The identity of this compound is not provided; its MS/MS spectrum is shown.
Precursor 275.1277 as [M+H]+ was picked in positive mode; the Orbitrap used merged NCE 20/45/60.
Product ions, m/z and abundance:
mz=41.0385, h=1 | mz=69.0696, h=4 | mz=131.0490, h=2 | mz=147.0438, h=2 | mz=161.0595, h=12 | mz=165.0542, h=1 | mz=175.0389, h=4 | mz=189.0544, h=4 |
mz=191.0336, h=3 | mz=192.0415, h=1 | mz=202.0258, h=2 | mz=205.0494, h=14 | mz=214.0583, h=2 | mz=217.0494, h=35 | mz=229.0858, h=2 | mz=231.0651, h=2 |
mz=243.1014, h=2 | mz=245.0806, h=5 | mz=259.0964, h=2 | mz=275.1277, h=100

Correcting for [M+H]+, the parent compound comes out at 275.1277 - 1.0073 = 274.1204 Da.
Note: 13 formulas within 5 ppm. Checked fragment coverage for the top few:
C16H18O4 -0.3 ppm, 98%
C14H20F2OS +0.5 ppm, 82%
C7H20FN4O4P -0.7 ppm, 93%
C8H20ClFN4O3 -1.4 ppm, 74%
C10H19N4O3P +3.5 ppm, 13%
Best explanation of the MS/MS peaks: C16H18O4 (-0.3 ppm, RDBE 8).
Top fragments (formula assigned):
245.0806 C14H13O4+, loss of C2H6
217.0494 C12H9O4+, loss of C4H10
205.0494 C11H9O4+, loss of C5H10
191.0336 C10H7O4+, loss of C6H12
189.0544 C11H9O3+, loss of C5H10O
175.0389 C10H7O3+, loss of C6H12O
161.0595 C10H9O2+, loss of C6H10O2
69.0696 C5H9+, loss of C11H10O4; prenyl cation
Substructures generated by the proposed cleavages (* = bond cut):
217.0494 *Cc1c(OC)cc2oc(=O)ccc2c1OC
205.0494 *c1c(OC)cc2oc(=O)ccc2c1OC
69.0696 *CC=C(C)C
Biosynthetic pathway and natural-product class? Shikimates and Phenylpropanoids; Coumarins
Top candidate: Toddaculin, C16H18O4, SMILES COc1cc2oc(=O)ccc2c(OC)c1CC=C(C)C
